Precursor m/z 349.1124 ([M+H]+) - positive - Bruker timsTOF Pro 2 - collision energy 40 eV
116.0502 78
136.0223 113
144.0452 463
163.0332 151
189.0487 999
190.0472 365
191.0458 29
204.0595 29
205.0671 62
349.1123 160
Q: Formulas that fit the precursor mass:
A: C10H16F4N4O5 (-1.6 ppm), C19H16N4OS (+1.8 ppm), C16H14F6N2 (-2.9 ppm); 98 CHNOPSFCl formulas within 10 ppm
Q: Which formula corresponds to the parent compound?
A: C19H16N4OS
Q: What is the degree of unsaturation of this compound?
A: 14
Q: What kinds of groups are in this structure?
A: amide, nitrile, benzene ring, pyridine, thiazole
Q: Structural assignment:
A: CC(NC(=O)c1cccc(CC#N)c1)c1nc(-c2cccnc2)cs1
Q: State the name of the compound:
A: 3-(cyanomethyl)-N-{1-[4-(pyridin-3-yl)-1,3-thiazol-2-yl]ethyl}benzamide
